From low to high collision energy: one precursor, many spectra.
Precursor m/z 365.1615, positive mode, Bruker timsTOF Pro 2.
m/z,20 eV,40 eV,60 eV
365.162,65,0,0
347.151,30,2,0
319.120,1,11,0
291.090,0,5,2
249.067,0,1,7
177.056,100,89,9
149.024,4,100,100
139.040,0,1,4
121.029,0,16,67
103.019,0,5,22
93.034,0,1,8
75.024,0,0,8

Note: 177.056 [C10H9O3+] is the top peak at low CE, replaced by 149.024 [C8H5O3+] once the energy is high.
Which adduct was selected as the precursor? [M+H]+
Determine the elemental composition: C20H20N4O3
Canonical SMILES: CCOC(=O)c1ccc(C(=O)Nc2ccccc2-c2nc(CC)n[nH]2)cc1
Identity: ethyl 4-{[2-(3-ethyl-1H-1,2,4-triazol-5-yl)phenyl]carbamoyl}benzoate
